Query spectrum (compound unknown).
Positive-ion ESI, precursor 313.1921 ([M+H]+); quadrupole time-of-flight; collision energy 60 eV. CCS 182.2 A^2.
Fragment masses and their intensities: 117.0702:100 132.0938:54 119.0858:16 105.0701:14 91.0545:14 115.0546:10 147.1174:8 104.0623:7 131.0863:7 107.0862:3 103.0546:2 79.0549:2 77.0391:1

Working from [M+H]+: M = 313.1921 - 1.0073 = 312.1848 Da.
Searched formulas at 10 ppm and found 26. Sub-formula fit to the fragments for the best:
C12H24N8S +1.2 ppm, 100%
C19H24N2O2 +3.3 ppm, 100%
C14H22F2N6 -8.3 ppm, 100%
C24H24 -9.5 ppm, 100%
Candidates C19H24N2O2 and C24H24 explain the spectrum equally; C19H24N2O2 is correct (+3.3 ppm, RDBE 9).
Reading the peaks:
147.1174 C11H15+, loss of C8H10N2O2
132.0938 C10H12+, loss of C9H13N2O2
131.0863 C10H11+, loss of C9H14N2O2
119.0858 C9H11+, loss of C10H14N2O2
117.0702 C9H9+, loss of C10H16N2O2
115.0546 C9H7+, loss of C10H18N2O2
105.0701 C8H9+, loss of C11H16N2O2
104.0623 C8H8+, loss of C11H17N2O2
91.0545 C7H7+, loss of C12H18N2O2; benzyl/tropylium
Conclusion: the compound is Cc1cc(=O)c(C(=O)N(C)Cc2ccc(C(C)(C)C)cc2)c[nH]1, formula C19H24N2O2.
